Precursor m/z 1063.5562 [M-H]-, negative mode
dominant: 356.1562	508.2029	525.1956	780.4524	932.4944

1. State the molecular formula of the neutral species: C50H80N8O17
2. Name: Pneumocandin B0
3. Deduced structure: CCC(C)CC(C)CCCCCCCCC(=O)NC1CC(O)C(O)NC(=O)C2C(O)CCN2C(=O)C(C(O)CC(N)=O)NC(=O)C(C(O)C(O)c2ccc(O)cc2)NC(=O)C2CC(O)CN2C(=O)C(C(C)O)NC1=O
4. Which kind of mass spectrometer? Orbitrap ID-X
5. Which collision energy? NCE 15
